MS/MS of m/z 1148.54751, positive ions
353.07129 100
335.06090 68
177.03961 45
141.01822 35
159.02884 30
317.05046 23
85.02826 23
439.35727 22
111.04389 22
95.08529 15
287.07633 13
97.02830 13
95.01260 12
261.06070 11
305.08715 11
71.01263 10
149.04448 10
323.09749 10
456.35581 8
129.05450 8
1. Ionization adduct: [M+NH4]+
2. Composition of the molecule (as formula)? C54H82O25
3. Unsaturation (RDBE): 14
4. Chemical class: Terpene glycosides
5. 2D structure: C1CC(C)(C(=O)O)CC2C3=CCC4C5(C)CCC(OC6OC(C(=O)O)C(O)C(O)C6OC6OC(C(=O)O)C(O)C(O)C6OC6OC(C(=O)O)C(O)C(O)C6OC6OC(C)C(O)C(O)C6O)C(C)(C)C5CCC4(C)C3(C)CCC12C
6. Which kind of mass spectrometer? Orbitrap ID-X, MSn scans merged into one pseudo-MS2
7. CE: NCE 15/20/40/60 merged
